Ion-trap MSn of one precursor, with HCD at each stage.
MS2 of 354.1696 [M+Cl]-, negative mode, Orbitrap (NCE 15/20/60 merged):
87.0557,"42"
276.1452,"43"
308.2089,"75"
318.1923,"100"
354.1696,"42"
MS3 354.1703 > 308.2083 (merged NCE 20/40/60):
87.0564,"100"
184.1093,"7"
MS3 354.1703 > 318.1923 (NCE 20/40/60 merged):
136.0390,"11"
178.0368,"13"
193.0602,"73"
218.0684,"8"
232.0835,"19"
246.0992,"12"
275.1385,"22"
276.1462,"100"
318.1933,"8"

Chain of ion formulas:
C16H25ClN5O2- -(ClH)-> C16H24N5O2-
Q: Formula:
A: C16H25N5O2
Q: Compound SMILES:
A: CC(C)n1c(NC2CCCCC2)nc2c1c(=O)n(C)c(=O)n2C
